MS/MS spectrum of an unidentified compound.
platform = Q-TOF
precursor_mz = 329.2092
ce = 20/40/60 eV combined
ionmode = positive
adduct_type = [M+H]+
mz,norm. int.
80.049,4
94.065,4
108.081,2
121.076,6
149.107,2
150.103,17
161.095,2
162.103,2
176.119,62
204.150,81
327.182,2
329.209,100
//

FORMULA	C17H24N6O
SMILES	CCc1nc(C)cc(N2CCCC(n3ccc(C(=O)NC)n3)C2)n1
